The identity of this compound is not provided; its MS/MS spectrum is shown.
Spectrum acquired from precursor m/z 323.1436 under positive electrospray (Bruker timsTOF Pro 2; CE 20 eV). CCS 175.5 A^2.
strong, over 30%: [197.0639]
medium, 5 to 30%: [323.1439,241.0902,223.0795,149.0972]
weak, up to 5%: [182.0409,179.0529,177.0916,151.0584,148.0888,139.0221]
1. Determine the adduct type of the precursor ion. [M+H]+
2. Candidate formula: C16H22N2O3S
3. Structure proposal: CCOc1ccc(S(=O)(=O)n2ccc(C)n2)cc1C(C)(C)C
4. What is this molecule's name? 1-(3-tert-butyl-4-ethoxybenzenesulfonyl)-3-methyl-1H-pyrazole
